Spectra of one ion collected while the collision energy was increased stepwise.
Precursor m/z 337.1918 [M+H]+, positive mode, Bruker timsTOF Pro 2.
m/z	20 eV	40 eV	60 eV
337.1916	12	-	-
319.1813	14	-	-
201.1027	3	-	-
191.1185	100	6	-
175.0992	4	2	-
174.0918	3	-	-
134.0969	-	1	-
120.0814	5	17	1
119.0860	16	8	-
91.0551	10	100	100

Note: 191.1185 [C11H15N2O+] is the top peak at low CE, replaced by 91.0551 [C7H7+] once the energy is high.
1. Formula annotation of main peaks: 319.1813 C21H23N2O+; 191.1185 C11H15N2O+; 120.0814 C8H10N+; 119.0860 C9H11+; 91.0551 C7H7+
2. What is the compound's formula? C21H24N2O2
3. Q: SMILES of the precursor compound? CCC(C(=O)NC1CCN(Cc2ccccc2)C1=O)c1ccccc1
